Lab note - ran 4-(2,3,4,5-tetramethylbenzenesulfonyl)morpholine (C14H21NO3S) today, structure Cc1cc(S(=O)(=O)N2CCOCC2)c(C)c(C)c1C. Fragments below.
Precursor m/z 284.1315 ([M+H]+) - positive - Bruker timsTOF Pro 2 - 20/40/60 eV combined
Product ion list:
91.0541 = 14
105.0700 = 24
115.0545 = 7 <C9H7+>
117.0701 = 11 <C9H9+>
118.0773 = 7 <C9H10+>
133.1016 = 100 <C10H13+>
197.0638 = 12 <C10H13O2S+>
284.1321 = 6 <C14H22NO3S+>
Ion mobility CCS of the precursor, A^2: 162.2
